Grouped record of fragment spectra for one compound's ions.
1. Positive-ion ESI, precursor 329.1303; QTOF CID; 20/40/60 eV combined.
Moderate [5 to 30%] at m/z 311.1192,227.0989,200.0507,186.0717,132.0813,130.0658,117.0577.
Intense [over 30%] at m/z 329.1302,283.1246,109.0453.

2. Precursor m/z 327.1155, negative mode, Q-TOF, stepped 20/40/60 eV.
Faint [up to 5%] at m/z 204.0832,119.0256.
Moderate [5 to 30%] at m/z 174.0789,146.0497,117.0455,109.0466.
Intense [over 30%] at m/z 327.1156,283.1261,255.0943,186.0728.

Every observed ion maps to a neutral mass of 328.1230 from 329.1303 as [M+H]+; 328.1228 from 327.1155 as [M-H]-.
Q: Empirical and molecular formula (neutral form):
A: C18H17FN2O3
Q: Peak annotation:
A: from the [M-H]- precursor, 283.1261 C17H16FN2O-; 255.0943 C15H12FN2O-; 204.0832 C12H11FNO-; 186.0728 C12H9FN-; 109.0466 C7H6F-
Q: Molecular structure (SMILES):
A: O=C(O)c1cc(C(=O)N(Cc2ccccc2F)C2CCC2)ccn1
